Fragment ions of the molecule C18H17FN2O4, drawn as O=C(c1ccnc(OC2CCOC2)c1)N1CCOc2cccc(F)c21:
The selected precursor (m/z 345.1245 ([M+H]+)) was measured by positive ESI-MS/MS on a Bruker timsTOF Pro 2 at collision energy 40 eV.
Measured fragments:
315.1147	2
275.0833	100
257.0730	5
255.0767	8
247.0882	5
247.0517	4
237.0666	3
227.0823	7
165.0792	4
153.0589	17
152.0510	6
151.0507	2
138.0355	2
122.0241	67
95.0372	30
94.0294	21
71.0498	4
